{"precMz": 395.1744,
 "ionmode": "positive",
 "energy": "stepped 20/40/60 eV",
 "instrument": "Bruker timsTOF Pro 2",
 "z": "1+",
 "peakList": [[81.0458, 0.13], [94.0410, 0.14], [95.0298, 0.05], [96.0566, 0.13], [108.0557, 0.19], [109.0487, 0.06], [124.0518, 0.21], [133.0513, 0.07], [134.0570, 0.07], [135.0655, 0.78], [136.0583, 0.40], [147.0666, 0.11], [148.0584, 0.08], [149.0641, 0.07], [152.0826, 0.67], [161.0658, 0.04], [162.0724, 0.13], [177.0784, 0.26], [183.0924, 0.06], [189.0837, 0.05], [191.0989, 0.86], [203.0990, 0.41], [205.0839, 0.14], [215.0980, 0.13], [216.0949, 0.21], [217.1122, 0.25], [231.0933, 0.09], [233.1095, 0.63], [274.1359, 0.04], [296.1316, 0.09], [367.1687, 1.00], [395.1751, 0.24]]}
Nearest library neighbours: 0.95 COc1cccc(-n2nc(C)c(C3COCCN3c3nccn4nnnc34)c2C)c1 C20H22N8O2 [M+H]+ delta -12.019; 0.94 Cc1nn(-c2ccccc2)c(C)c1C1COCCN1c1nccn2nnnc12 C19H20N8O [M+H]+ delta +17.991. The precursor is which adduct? [M+H]+. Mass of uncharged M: 394.1666. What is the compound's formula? C19H19FN8O. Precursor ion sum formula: C19H20FN8O+. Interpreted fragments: 233.1095 C13H14FN2O+, 203.0990 C12H12FN2+, 191.0989 C11H12FN2+. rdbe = 14. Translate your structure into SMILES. Cc1nn(-c2ccccc2F)c(C)c1C1COCCN1c1nccn2nnnc12. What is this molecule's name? 3-[1-(2-fluorophenyl)-3,5-dimethyl-1H-pyrazol-4-yl]-4-{[1,2,3,4]tetrazolo[1,5-a]pyrazin-8-yl}morpholine.
